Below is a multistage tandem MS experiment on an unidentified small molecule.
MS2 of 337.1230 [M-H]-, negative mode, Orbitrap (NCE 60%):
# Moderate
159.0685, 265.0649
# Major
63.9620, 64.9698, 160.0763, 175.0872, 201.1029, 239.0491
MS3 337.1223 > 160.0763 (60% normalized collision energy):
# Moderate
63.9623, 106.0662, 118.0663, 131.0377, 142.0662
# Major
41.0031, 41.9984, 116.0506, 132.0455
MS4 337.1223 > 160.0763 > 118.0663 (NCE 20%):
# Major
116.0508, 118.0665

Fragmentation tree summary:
C16H21N2O4S- -(C6H11NO3S)-> C10H10NO- -(C2H2O)-> C8H8N-
Q: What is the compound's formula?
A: C16H22N2O4S
Q: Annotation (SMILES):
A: O=C1CCCc2cc(S(=O)(=O)NC3CCC(O)CC3)ccc2N1
